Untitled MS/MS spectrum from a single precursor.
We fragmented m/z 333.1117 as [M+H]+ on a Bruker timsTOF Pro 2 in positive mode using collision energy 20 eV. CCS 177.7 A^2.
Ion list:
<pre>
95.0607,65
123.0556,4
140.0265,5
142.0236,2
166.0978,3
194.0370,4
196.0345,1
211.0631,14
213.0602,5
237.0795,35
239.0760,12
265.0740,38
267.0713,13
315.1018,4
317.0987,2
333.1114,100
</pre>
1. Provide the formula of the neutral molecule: C16H17ClN4O2
2. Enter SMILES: CC(C(=O)NC1CCN(c2ccc(Cl)cc2)C1=O)n1cccn1
